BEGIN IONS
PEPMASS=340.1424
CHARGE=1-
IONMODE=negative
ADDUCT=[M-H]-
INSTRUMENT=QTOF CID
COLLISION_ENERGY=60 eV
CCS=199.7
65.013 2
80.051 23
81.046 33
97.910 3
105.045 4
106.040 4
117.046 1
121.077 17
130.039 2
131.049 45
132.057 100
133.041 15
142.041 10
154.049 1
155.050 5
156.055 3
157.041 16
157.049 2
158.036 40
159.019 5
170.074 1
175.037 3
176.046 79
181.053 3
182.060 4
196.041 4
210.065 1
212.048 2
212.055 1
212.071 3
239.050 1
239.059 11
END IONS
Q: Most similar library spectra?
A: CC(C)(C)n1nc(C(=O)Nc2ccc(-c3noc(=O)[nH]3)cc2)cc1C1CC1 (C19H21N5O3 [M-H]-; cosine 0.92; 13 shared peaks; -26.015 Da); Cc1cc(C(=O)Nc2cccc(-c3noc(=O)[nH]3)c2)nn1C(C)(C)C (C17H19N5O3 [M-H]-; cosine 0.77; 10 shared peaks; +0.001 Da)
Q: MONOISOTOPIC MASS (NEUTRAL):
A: 341.1488
Q: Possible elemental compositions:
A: C14H20FN5O4 (-0.8 ppm), C17H19N5O3 (+2.6 ppm), C11H21F2N5O5 (-4.1 ppm), C14H20F5N3O (-8.7 ppm), C22H19N3O (-9.2 ppm); 43 CHNOPSFCl formulas within 10 ppm
Q: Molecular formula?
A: C17H19N5O3
Q: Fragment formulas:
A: 176.046 C8H6N3O2-; 158.036 C8H4N3O-; 132.057 C7H6N3-; 121.077 C7H9N2-; 81.046 C4H5N2-
Q: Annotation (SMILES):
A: Cc1cc(C(=O)Nc2ccc(-c3noc(=O)[nH]3)cc2)nn1C(C)(C)C
